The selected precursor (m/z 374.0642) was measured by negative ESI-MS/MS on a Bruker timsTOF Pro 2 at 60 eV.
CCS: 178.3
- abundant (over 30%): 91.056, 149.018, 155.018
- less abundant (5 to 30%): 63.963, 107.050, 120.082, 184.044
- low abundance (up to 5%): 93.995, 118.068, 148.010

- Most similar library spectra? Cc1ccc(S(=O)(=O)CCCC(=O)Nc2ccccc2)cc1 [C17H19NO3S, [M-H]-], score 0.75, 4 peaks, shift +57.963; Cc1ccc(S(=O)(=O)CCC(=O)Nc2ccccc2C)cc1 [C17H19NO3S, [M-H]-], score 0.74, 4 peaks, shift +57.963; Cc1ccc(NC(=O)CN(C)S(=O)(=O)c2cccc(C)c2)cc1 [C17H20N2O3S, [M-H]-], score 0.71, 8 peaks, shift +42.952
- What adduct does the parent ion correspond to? [M-H]-
- Computed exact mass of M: 375.0711
- Possible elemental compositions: C17H17N3O3S2 (+0.9 ppm), C10H15F2N3O10 (-2.9 ppm), C12H17F3NO7P (+5.3 ppm), C10H19F5NO4PS (+5.9 ppm); 142 CHNOPSFCl formulas within 10 ppm
- Give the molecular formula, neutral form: C17H17N3O3S2
- Neutral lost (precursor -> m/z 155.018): C10H9N3OS
- Structure, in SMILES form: Cc1ccc(S(=O)(=O)N(C)CC(=O)Nc2nc3ccccc3s2)cc1
